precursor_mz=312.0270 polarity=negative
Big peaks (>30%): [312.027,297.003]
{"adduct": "[M-H]-", "neutral_mass": "313.0344", "formula": "C15H11N3OS2", "class": "Organoheterocyclic compounds > Benzothiazoles", "smiles": "COc1ccc2nc(Nc3nc4ccccc4s3)sc2c1", "instrument": "Orbitrap ID-X", "collision_energy": "NCE 20"}
